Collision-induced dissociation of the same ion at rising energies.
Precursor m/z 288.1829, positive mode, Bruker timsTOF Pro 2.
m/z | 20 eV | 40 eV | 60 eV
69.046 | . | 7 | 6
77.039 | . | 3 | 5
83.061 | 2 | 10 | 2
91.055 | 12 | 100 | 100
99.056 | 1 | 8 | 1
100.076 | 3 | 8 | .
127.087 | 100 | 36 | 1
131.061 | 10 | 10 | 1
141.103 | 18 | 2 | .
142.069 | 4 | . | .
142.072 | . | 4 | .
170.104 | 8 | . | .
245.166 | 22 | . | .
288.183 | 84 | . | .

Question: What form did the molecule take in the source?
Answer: [M+H]+
Question: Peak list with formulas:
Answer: 91.055 C7H7+
Question: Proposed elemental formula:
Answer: C15H21N5O
Question: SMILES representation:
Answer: c1ccc(CCCn2nnnc2N2CCCOCC2)cc1
